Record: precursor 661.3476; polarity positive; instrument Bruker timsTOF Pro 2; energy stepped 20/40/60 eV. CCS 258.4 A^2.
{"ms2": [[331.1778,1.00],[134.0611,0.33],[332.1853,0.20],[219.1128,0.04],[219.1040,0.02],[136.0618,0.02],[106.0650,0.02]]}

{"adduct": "[2M+H]+", "neutral_mass": "330.1692", "formula": "C17H22N4O3", "fragments": "331.1778 C17H23N4O3+, 219.1128 C12H15N2O2+, 134.0611 C8H8NO+", "smiles": "CCc1cnccc1C(=O)N1CCOC(c2nnc(C(C)C)o2)C1", "name": "4-(3-ethylpyridine-4-carbonyl)-2-[5-(propan-2-yl)-1,3,4-oxadiazol-2-yl]morpholine"}
